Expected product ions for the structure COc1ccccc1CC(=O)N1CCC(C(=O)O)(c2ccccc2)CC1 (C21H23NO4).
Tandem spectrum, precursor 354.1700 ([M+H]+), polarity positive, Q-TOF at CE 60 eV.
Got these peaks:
65.0385 <3.6%> C5H5+
77.0390 <2.4%> C6H5+
91.0544 <100.0%> C7H7+
93.0698 <6.3%> C7H9+
121.0648 <18.5%> C8H9O+
131.0853 <2.3%> C10H11+
160.1124 <2.1%> C11H14N+
Ion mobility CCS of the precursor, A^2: 186.1
